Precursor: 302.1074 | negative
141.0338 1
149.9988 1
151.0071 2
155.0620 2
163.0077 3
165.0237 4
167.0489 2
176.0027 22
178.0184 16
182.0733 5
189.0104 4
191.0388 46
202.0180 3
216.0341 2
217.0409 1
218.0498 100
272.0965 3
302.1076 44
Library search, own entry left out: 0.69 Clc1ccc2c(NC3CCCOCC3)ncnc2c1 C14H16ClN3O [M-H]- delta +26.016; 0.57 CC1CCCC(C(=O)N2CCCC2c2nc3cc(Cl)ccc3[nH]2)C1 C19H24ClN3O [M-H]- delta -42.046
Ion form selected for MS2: [M-H]-
Exact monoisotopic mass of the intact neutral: 303.1138
So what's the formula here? C16H18ClN3O
Suggested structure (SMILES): Clc1ccc2c(NCC3CC4(CCOC4)C3)ncnc2c1
Instrument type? Bruker timsTOF Pro 2
CE: 40 eV
